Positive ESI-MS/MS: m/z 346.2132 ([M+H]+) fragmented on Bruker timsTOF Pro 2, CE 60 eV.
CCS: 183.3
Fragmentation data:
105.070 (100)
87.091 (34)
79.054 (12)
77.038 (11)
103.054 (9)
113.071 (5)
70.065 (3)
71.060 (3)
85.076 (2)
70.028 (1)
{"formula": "C19H27N3O3", "groups": "amide, urea, benzene ring, piperazine", "smiles": "Cc1ccc(CC(=O)N2CCN(C(=O)NCC3CCCO3)CC2)cc1"}
